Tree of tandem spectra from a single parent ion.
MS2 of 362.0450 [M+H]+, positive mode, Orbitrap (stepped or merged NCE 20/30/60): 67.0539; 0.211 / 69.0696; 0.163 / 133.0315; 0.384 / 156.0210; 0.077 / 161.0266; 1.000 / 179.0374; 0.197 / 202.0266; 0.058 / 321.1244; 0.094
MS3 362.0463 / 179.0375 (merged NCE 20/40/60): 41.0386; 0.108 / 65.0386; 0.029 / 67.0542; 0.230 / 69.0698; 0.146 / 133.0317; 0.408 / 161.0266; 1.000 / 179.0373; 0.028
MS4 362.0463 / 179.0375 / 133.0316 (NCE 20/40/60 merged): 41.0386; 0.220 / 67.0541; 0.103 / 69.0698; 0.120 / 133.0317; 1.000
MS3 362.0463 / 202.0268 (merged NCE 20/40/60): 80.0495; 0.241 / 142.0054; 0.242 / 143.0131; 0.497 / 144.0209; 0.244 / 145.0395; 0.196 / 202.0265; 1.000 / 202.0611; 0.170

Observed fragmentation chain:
C14H17ClNO6S+, minus C6H8O3S gives C8H9ClNO3+
Which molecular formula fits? C14H16ClNO6S
Which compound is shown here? 2-{2-chloro-4-[2-(1,1-dioxo-1lambda6-thiolan-3-yl)acetamido]phenoxy}acetic acid
Structure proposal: c1(Cl)cc(NC(=O)CC2CCS(=O)(=O)C2)ccc1OCC(=O)O
